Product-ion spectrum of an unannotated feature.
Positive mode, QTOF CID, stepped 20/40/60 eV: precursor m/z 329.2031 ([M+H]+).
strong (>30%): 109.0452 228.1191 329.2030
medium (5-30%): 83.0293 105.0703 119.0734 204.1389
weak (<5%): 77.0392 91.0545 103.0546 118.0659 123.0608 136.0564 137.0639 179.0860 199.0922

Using [M+H]+, the arithmetic 329.2031 - 1.0073 gives 328.1958 Da for M.
10 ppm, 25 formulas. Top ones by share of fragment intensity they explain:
C17H26F2N2O2 -1.3 ppm, 73%
C20H25FN2O +2.2 ppm, 99%
C13H22F2N8 +6.9 ppm, 90%
C17H29FN2OS -8.0 ppm, 73%
Formula C20H25FN2O matches the most product ion signal (+2.2 ppm, 9 rings plus double bonds).
Peak-by-peak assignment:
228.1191 C15H15FN+, loss of C5H11NO
204.1389 C13H18NO+, loss of C7H8FN
119.0734 C8H9N+, loss of C12H17FNO
109.0452 C7H6F+, loss of C13H20N2O; fluorobenzyl
105.0703 C8H9+, loss of C12H17FN2O
Possible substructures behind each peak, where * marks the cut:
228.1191 *Cc1ccc(CNCc2ccccc2F)cc1
204.1389 *Cc1ccc(CN2CCC(O)CC2)cc1
109.0452 *Cc1ccccc1F
105.0703 *Cc1ccc(C*)cc1
The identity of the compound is OC1CCN(Cc2ccc(CNCc3ccccc3F)cc2)CC1, formula C20H25FN2O.
